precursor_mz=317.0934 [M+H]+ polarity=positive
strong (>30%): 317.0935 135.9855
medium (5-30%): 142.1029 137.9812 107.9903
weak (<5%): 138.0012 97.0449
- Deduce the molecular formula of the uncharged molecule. C14H15F3N2OS
- Main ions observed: 142.1029 C8H13FN+; 135.9855 C6H2NOS+; 107.9903 C5H2NS+
- Which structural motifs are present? amide; nitrile; piperidine; thiophene; trifluoromethyl
- SMILES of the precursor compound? CC1(C)CN(C(=O)c2sccc2C#N)CCC1C(F)(F)F
- Instrument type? Bruker timsTOF Pro 2
- Collision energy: 20/40/60 eV combined
- CCS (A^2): 163.9
